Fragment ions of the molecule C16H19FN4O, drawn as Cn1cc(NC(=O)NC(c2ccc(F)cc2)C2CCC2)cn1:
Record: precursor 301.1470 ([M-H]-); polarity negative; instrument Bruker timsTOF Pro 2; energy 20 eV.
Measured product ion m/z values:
```text
96.057 | 100%,
204.083 | 82% = C12H11FNO-,
176.052 | 59% = C10H7FNO-,
80.052 | 46%,
301.148 | 23% = C16H18FN4O-
```
Ion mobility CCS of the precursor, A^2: 179.0
